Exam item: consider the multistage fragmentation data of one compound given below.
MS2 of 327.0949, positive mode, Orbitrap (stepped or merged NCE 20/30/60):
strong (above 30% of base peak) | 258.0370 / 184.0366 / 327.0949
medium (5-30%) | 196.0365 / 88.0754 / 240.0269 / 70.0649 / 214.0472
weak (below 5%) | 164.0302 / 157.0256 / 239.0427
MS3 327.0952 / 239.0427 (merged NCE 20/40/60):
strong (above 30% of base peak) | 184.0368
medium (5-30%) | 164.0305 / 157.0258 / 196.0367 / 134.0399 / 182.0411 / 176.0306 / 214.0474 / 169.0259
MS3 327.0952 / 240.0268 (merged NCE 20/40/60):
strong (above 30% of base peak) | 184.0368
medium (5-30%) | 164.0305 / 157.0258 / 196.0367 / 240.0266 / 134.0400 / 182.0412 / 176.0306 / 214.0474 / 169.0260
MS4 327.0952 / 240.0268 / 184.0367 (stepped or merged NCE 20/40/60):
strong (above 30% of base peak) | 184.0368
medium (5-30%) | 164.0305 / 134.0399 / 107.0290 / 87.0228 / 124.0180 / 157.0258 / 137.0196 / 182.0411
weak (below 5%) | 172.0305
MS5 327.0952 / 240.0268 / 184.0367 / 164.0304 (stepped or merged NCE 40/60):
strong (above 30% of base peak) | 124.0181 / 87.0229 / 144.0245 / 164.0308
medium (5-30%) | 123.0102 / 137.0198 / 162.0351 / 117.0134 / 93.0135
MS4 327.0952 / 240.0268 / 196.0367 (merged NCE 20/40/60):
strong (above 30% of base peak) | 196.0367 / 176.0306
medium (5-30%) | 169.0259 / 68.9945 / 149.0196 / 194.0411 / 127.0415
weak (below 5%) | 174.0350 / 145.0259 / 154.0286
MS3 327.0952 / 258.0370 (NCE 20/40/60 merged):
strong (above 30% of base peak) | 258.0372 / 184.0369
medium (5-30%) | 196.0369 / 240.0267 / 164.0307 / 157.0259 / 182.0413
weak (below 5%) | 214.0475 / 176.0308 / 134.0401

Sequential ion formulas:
C15H14F3N2O3+, minus C4H8O2 gives C11H6F3N2O+
C15H14F3N2O3+, minus C4H9NO gives C11H5F3NO2+, minus C2O2 gives C9H5F3N+, minus FH gives C9H4F2N+
C15H14F3N2O3+, minus C4H9NO gives C11H5F3NO2+, minus CO2 gives C10H5F3N+
Ion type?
[M+H]+
Determine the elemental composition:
C15H13F3N2O3
Structure, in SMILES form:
CC1(O)CN(C(=O)c2cc3ccc(C(F)(F)F)cc3[nH]c2=O)C1
